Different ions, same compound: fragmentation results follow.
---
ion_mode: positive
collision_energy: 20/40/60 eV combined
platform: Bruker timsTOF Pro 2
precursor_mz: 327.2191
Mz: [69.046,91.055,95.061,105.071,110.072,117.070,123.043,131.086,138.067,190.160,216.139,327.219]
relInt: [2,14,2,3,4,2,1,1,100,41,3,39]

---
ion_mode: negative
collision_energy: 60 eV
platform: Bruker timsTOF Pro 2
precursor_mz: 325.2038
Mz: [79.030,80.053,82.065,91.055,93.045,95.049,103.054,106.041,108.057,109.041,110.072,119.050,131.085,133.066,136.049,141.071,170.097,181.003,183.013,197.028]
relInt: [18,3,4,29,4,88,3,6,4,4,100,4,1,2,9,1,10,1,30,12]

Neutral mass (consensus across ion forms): 326.2118 from 327.2191 as [M+H]+; 326.2111 from 325.2038 as [M-H]-
Question: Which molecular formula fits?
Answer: C19H26N4O
Question: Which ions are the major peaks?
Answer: from the [M+H]+ precursor, 216.139 C14H18NO+, 190.160 C13H20N+, 138.067 C6H8N3O+, 110.072 C5H8N3+, 91.055 C7H7+
Question: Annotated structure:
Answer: c1(NC(=O)N2CCC(C)(C)C(c3ccccc3)C2)c(C)cnn1C
